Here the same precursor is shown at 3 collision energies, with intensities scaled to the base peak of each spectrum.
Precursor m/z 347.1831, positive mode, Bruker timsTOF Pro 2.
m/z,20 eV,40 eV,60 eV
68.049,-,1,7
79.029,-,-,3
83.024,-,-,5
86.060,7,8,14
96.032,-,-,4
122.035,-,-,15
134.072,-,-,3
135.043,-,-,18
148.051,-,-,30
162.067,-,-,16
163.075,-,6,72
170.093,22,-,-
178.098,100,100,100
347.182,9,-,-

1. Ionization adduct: [M+H]+
2. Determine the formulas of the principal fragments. 178.098 C9H12N3O+, 170.093 C7H12N3O2+, 162.067 C8H8N3O+, 148.051 C7H6N3O+, 122.035 C5H4N3O+, 86.060 C4H8NO+
3. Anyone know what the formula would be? C16H22N6O3
4. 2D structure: Cc1noc(C2CC(O)CN2C(=O)Nc2ccc(C(C)(C)C)nn2)n1
